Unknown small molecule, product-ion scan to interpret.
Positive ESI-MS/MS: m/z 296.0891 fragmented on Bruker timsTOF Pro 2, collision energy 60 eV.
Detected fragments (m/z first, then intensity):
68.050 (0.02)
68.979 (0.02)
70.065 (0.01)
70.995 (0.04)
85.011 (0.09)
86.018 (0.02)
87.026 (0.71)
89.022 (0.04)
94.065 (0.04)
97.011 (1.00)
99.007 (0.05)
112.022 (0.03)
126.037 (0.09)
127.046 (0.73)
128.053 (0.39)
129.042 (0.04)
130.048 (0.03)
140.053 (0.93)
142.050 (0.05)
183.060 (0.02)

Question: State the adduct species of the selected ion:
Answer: [M+H]+
Question: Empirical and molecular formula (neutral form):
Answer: C13H17N3OS2
Question: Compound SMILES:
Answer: c1(C)sc(CCNC(=O)NCc2cccs2)nc1C
